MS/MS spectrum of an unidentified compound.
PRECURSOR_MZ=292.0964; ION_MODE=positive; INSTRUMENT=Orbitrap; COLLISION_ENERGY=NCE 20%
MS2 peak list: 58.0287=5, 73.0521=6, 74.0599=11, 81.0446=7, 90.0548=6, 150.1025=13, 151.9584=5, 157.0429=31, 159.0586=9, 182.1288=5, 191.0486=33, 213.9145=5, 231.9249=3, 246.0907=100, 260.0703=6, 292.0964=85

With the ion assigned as [M+H]+, the free molecule has mass 292.0964 - 1.0073 = 291.0891.
Mass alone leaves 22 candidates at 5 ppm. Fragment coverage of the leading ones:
C8H11F2N7O3 -0.1 ppm, 76%
C10H17N3O5S +0.8 ppm, 95%
C8H19F2N3O2S2 +1.5 ppm, 68%
C12H14N5O2P +2.1 ppm, 76%
C9H19ClFNO6 +2.2 ppm, 65%
The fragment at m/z 157.0429 argues against C8H11F2N7O3, since only C10H17N3O5S gives a fit, namely C6H9N2OS+.
C10H17N3O5S is favoured by the fragmentation data (+0.8 ppm; RDBE 4).
Peak-by-peak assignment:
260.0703 C9H14N3O4S+, loss of methanol (CH4O)
246.0907 C9H16N3O3S+, loss of formic acid (or H2O + CO) (CH2O2)
157.0429 C6H9N2OS+, loss of C4H9NO4
90.0548 C3H8NO2+, loss of C7H10N2O3S
74.0599 C3H8NO+, loss of C7H10N2O4S
73.0521 C3H7NO+, loss of C7H11N2O4S
58.0287 C2H4NO+, loss of C8H14N2O4S
For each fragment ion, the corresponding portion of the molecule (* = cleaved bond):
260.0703 *CC(NS(=O)(=O)c1cnc(C(C)C)[nH]1)C(=O)O
246.0907 *C(COC)NS(=O)(=O)c1cnc(C(C)C)[nH]1
90.0548 *CC(N*)C(=O)O
74.0599 *NC(*)COC
Answer: C10H17N3O5S, COCC(NS(=O)(=O)c1cnc(C(C)C)[nH]1)C(=O)O
